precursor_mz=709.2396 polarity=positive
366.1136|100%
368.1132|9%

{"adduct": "[2M+Na]+", "formula": "C19H21NO3S", "fragments": "366.1136 C19H21NNaO3S+", "instrument": "Bruker timsTOF Pro 2", "collision_energy": "20/40/60 eV combined", "ccs": "262.5"}
